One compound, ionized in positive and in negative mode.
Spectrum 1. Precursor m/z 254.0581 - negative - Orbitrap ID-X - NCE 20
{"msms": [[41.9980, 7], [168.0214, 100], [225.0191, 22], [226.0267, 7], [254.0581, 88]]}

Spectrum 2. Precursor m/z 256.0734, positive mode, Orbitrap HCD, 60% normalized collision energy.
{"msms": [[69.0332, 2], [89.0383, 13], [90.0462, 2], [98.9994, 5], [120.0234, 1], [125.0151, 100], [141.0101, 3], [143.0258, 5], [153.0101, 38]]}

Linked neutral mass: 255.0654 from 254.0581 as [M-H]-, 255.0661 from 256.0734 as [M+H]+
State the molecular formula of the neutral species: C12H14ClNO3
Assigned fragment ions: from the [M-H]- precursor, 226.0267 C10H9ClNO3-; 225.0191 C10H8ClNO3-; 168.0214 C8H7ClNO-; 41.9980 CNO-
Annotated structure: Cc1cc(Cl)ccc1C(=O)NC(C)CC(=O)O
